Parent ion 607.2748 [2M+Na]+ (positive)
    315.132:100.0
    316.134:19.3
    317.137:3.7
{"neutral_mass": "292.1423", "formula": "C15H20N2O4", "precursor_ion": "C30H40N4NaO8+", "fragments": "315.132 C15H20N2NaO4+", "instrument": "Bruker timsTOF Pro 2", "collision_energy": "20 eV", "ccs": "244.0"}
